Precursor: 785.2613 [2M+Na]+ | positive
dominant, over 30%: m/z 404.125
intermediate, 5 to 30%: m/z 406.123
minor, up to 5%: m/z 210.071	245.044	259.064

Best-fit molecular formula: C20H20ClN5O
Detected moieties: amide, aniline nitrogen, benzene ring, pyrrolidine, aryl chloride
Structure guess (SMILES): c1ccc(-n2ncnc2CNc2ccc(Cl)cc2C(=O)N2CCCC2)cc1
Instrument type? Bruker timsTOF Pro 2
Which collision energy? 60 eV
Collision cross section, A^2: 277.6
